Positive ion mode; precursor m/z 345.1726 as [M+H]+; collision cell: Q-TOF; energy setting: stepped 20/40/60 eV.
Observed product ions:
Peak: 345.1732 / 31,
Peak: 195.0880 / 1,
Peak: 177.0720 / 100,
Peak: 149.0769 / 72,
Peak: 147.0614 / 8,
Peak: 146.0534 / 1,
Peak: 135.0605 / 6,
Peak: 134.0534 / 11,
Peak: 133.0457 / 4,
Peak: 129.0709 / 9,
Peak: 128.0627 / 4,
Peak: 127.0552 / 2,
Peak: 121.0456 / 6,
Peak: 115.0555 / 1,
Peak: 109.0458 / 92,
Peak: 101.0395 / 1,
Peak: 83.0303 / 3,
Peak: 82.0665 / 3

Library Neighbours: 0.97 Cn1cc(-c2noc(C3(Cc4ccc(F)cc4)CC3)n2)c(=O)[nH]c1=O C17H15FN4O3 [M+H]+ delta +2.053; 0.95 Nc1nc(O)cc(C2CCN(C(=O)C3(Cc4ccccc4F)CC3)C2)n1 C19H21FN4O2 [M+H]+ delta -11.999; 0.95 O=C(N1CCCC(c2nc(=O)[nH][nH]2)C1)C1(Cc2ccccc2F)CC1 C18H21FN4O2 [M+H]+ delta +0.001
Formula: C18H21FN4O2
Precursor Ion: C18H22FN4O2+
Name: 1-{1-[(2-fluorophenyl)methyl]cyclopropanecarbonyl}-3-[(1H-1,2,3-triazol-1-yl)methyl]pyrrolidin-3-ol
Smiles: c1cccc(F)c1CC1(C(=O)N2CCC(O)(Cn3ccnn3)C2)CC1
